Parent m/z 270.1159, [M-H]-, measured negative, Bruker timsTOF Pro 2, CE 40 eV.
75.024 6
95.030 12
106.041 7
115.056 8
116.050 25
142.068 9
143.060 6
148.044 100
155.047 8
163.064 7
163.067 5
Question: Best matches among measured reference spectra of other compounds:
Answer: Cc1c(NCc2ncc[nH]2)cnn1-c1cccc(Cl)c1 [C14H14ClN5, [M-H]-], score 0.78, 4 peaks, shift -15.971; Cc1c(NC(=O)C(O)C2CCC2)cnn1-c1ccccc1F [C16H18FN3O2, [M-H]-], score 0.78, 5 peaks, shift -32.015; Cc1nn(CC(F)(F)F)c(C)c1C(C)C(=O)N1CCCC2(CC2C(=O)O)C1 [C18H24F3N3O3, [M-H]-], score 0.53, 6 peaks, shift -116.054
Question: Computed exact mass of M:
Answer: 271.1233
Question: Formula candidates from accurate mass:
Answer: C7H22N5O2PS (0.0 ppm), C10H19F2NO5 (+0.2 ppm), C14H14FN5 (-0.5 ppm), C10H23Cl2N3O (+5.0 ppm), C10H22FNO4S (-8.0 ppm); 19 CHNOPSFCl formulas within 10 ppm
Question: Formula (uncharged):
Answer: C14H14FN5
Question: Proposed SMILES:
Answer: Cc1c(NCc2ncc[nH]2)cnn1-c1ccccc1F
